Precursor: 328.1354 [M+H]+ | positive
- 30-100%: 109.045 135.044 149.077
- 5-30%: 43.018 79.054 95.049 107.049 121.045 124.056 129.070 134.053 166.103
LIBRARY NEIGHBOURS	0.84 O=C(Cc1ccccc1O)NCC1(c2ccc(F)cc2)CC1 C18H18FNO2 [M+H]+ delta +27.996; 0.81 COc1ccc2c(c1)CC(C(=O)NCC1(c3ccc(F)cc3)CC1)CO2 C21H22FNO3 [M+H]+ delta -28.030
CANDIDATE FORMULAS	C14H21F4NOS (+0.4 ppm), C11H17N7O5 (-3.0 ppm), C19H18FNO3 (+3.2 ppm), C17H15F2N5 (-4.4 ppm); 25 CHNOPSFCl formulas within 5 ppm
FORMULA	C19H18FNO3
FRAGMENTS	166.103 C10H13FN+; 149.077 C10H10F+; 135.044 C8H7O2+; 121.045 C8H6F+; 109.045 C7H6F+; 107.049 C7H7O+; 79.054 C6H7+; 43.018 C2H3O+
DIAGNOSTIC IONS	109.045 = fluorobenzyl
SMILES	O=C(NCC1(c2ccc(F)cc2)CC1)C1COc2ccccc2O1
INSTRUMENT	Orbitrap ID-X
COLLISION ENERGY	NCE 60
